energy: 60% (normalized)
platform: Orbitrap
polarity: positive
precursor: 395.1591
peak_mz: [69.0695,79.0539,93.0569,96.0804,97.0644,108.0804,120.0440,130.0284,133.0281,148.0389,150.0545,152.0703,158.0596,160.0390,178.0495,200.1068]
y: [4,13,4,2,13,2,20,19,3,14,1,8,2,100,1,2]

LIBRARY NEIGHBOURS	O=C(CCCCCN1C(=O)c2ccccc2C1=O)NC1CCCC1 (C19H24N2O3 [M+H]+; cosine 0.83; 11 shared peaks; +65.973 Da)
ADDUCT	[M+H]+
FORMULA	C22H22N2O5
GROUPS	ester, amide, imide, methoxy, benzene ring
SMILES	C(CCCN1C(=O)c2ccccc2C1=O)CC(=O)Nc1ccc(C(=O)OC)cc1
